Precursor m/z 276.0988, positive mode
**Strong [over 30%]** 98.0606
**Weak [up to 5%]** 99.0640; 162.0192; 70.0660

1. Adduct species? [M+H]+
2. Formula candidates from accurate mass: C9H20F2NO2PS (-1.9 ppm), C12H18ClNO4 (-3.3 ppm), C13H13N3O4 (+3.3 ppm), C7H15F2N3O6 (-5.0 ppm), C8H13F4N3O3 (+8.1 ppm); 29 CHNOPSFCl formulas within 10 ppm
3. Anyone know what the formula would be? C13H13N3O4
4. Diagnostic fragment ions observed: 70.0660 = pyrrolinium (proline/pyrrolidine immonium)
5. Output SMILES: CN1CC(NC(=O)c2cc(-c3ccco3)on2)CC1=O
6. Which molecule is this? 5-(furan-2-yl)-N-(1-methyl-5-oxopyrrolidin-3-yl)-1,2-oxazole-3-carboxamide
7. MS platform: Bruker timsTOF Pro 2
8. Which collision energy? 40 eV
9. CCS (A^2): 165.7
